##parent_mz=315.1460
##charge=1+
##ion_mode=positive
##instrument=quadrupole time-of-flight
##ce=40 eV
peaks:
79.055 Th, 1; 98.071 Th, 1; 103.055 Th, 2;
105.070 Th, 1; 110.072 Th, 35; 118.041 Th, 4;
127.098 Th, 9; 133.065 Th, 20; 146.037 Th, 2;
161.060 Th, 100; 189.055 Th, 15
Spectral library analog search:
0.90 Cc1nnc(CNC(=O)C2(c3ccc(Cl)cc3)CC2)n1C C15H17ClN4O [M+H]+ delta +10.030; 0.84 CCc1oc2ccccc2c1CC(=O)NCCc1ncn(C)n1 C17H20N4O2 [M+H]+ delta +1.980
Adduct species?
[M+H]+
Neutral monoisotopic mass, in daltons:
314.1379
Predicted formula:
C16H18N4O3
Precursor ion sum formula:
C16H19N4O3+
Connectivity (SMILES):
CCc1nc(CNC(=O)Cc2coc3cc(OC)ccc23)n[nH]1
Name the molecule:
N-[(5-ethyl-1H-1,2,4-triazol-3-yl)methyl]-2-(6-methoxy-1-benzofuran-3-yl)acetamide
